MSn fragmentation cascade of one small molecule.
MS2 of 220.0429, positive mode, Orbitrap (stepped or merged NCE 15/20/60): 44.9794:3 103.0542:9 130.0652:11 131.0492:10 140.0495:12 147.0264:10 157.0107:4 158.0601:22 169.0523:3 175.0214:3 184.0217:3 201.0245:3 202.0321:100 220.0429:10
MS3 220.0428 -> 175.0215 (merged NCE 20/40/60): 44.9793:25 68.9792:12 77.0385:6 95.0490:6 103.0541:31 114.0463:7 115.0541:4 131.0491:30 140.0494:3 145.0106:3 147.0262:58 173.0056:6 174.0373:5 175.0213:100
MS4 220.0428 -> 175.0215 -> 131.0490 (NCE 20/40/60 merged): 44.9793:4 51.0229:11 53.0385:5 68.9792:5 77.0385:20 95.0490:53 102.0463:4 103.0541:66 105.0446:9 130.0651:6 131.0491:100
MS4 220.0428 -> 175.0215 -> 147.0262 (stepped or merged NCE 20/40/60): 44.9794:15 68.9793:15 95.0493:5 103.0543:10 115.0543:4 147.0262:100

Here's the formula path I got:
C11H10NO2S+ -(CH3NO)-> C10H7OS+ -(CS)-> C9H7O+
C11H10NO2S+ -(CH3NO)-> C10H7OS+ -(CO)-> C9H7S+
Q: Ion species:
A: [M+H]+
Q: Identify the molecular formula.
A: C11H9NO2S
Q: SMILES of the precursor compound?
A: O=C(O)c1ncsc1Cc1ccccc1
